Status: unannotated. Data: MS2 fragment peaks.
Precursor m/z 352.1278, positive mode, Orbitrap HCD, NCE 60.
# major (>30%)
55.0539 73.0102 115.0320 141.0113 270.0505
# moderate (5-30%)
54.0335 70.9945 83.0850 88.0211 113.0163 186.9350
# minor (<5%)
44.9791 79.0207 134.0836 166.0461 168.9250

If [M+H]+ is correct, the neutral compound is 352.1278 - 1.0073 = 351.1205 Da.
Mass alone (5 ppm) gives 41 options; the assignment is C17H19F2N3OS, error -3.3 ppm, RDBE 9.
Explaining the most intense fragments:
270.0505 C11H10F2N3OS+, loss of C6H10
141.0113 C5H5N2OS+, loss of C12H15F2N
115.0320 C4H7N2S+, loss of C13H13F2NO
113.0163 C4H5N2S+, loss of C13H15F2NO
83.0850 C6H11+, loss of C11H9F2N3OS
55.0539 C4H7+, loss of C13H13F2N3OS
54.0335 C3H4N+, loss of C14H16F2N2OS
Interpreted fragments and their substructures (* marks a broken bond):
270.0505 *Nc1nc(C)c(C(=O)Nc2ccc(F)cc2F)s1
115.0320 *Nc1nc(C)c(*)s1
113.0163 *Nc1nc(C)c(*)s1
83.0850 *C1CCCCC1
Annotation: Cc1nc(NC2CCCCC2)sc1C(=O)Nc1ccc(F)cc1F, C17H19F2N3OS
